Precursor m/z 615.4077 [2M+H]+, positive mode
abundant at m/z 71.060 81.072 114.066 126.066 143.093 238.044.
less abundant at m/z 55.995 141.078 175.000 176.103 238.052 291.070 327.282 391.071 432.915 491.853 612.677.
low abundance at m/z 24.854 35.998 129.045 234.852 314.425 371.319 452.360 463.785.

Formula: C15H25N5O2. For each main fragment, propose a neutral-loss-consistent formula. 143.093 C5H11N4O+; 126.066 C5H8N3O+; 114.066 C4H8N3O+; 81.072 C6H9+; 71.060 C3H7N2+. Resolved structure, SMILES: C1CCCCC1C1CC1NC(=O)NCc1nc(N(C)C)no1. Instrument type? Bruker timsTOF Pro 2. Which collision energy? 60 eV. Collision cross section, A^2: 247.8.
